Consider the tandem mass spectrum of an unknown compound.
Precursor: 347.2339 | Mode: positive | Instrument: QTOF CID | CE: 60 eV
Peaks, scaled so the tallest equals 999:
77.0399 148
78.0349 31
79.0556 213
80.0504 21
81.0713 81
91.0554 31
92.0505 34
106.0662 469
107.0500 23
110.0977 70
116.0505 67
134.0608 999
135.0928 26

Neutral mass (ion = [M+H]+): 347.2339 - 1.0073 = 346.2266 Da.
10 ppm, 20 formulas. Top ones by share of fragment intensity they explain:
C20H30N2O3 +2.8 ppm, 80%
C14H31N6O2P +5.8 ppm, 48%
C13H27FN8O2 +7.3 ppm, 48%
C15H28F2N6O -7.6 ppm, 48%
C18H29F3N2O +9.9 ppm, 48%
Formula C20H30N2O3 matches the most product ion signal (+2.8 ppm, 7 rings plus double bonds).
Diagnostic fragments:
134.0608 C8H8NO+, loss of C12H23NO2
116.0505 C8H6N+, loss of C12H25NO3
110.0977 C7H12N+, loss of C13H19NO3
106.0662 C7H8N+, loss of C13H23NO3
92.0505 C6H6N+, loss of C14H25NO3
91.0554 C7H7+, loss of C13H24N2O3; benzyl/tropylium
81.0713 C6H9+, loss of C14H22N2O3
79.0556 C6H7+, loss of C14H24N2O3
77.0399 C6H5+, loss of C14H26N2O3; phenyl
Annotated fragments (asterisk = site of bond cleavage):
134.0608 *Cc1cccc(C(N)=O)c1
91.0554 *Cc1cccc(*)c1
77.0399 *c1cccc(*)c1
Annotation: NC(=O)c1cccc(CN(CC2(O)CCCC2)CC2(O)CCCC2)c1, C20H30N2O3
